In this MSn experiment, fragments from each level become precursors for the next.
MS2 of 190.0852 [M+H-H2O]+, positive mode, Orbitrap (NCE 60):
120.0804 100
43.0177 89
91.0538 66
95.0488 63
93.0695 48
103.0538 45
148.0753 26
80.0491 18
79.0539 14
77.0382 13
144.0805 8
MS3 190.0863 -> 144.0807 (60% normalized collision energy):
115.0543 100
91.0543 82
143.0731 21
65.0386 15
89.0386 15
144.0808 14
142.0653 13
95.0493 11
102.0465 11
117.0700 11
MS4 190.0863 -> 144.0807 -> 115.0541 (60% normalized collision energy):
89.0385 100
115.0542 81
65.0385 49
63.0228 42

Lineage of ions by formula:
C11H12NO2+ -(CH2O2)-> C10H10N+ -(CH3N)-> C9H7+
Formula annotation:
C11H13NO3
What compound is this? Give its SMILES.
CC(=O)Nc1c(C)cc(C)cc1C(=O)O
